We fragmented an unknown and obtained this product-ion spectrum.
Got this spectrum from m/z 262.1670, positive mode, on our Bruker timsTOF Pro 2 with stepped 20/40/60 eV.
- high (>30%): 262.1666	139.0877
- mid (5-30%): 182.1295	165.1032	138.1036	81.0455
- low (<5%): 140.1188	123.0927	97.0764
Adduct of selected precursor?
[M+H]+
Assignment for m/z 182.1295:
C9H16N3O+
Provide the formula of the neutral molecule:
C13H19N5O
Please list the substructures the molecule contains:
tertiary amine; piperidine; pyrazole
Inferred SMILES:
Cc1nnc(C2CCCN(Cc3cc[nH]n3)C2C)o1
